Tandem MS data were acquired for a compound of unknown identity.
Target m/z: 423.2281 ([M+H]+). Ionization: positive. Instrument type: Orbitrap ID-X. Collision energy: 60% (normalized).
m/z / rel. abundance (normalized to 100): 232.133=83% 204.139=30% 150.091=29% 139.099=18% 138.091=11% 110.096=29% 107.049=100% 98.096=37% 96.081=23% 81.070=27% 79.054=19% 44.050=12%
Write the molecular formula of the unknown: C25H30N2O4. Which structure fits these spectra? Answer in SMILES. O=C(COc1ccccc1)N1CCCC(COc2ccc(C(=O)N3CCCC3)cc2)C1. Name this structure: 2-PHENOXY-1-(3-{[4-(PYRROLIDINE-1-CARBONYL)PHENOXY]METHYL}PIPERIDIN-1-YL)ETHAN-1-ONE.
